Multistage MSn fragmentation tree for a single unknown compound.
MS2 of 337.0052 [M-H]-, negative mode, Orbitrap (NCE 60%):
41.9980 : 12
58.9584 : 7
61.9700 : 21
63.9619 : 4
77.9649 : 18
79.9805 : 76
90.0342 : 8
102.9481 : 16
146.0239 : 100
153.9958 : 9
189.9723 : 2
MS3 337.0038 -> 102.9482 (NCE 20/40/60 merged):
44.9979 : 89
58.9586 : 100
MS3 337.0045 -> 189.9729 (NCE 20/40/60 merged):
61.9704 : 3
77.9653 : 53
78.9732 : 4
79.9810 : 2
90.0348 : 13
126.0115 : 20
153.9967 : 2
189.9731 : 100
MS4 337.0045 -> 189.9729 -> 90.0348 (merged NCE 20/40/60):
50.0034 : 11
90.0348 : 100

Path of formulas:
C14H10ClN2O4S- -(C8H5NO2)-> C6H5ClNO2S- -(ClHO2S)-> C6H4N-
Based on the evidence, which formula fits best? C14H11ClN2O4S. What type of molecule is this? Isoindoles and derivatives / Isoindolines. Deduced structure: NS(=O)(=O)c1cc(C2(O)NC(=O)c3ccccc32)ccc1Cl. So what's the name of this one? chlorthalidone.
